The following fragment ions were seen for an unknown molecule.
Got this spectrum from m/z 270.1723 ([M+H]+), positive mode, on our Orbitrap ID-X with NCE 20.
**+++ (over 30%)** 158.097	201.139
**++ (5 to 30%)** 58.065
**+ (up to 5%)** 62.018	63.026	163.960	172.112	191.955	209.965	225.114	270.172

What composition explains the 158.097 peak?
C11H12N+
Composition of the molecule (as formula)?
C15H19N5
What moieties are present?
tertiary amine; benzene ring; indole
Any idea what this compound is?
rizatriptan
Connectivity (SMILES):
CN(C)CCc1c[nH]c2ccc(Cn3cncn3)cc12
